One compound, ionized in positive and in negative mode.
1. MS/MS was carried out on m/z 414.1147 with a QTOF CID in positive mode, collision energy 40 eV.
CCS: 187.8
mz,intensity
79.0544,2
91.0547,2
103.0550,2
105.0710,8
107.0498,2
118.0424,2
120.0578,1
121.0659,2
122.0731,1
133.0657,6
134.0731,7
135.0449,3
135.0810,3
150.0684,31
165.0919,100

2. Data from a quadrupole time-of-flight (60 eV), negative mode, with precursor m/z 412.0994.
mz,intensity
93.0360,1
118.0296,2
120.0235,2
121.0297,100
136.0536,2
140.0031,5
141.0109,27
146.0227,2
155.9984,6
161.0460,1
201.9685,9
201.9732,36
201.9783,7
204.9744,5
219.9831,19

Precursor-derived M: 413.1074 from 414.1147 as [M+H]+; 413.1067 from 412.0994 as [M-H]-.
formula	C19H24ClNO5S
fragments	from the [M+H]+ precursor, 165.0919 C10H13O2+; 135.0810 C9H11O+; 133.0657 C9H9O+; 105.0710 C8H9+
smiles	CCOc1cc(C)c(Cl)cc1S(=O)(=O)NCCc1ccc(OC)c(OC)c1
